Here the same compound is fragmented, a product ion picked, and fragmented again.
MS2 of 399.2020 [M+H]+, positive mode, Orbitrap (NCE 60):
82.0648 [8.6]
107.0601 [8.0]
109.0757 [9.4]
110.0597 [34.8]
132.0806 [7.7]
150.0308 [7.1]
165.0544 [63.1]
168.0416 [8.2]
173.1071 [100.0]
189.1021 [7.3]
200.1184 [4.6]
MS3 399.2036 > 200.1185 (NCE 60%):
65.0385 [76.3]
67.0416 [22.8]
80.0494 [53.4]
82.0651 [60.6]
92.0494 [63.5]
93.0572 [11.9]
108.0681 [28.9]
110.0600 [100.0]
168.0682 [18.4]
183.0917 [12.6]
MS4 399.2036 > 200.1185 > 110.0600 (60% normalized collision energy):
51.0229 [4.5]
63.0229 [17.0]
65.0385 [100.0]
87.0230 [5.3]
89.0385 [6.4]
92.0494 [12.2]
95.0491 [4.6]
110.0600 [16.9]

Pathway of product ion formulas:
C21H27N4O4+ -(C9H13NO4)-> C12H14N3+
1. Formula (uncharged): C21H26N4O4
2. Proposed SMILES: COc1cccc(OC)c1C(=O)NCc1cccnc1N1CCC(C(N)=O)CC1
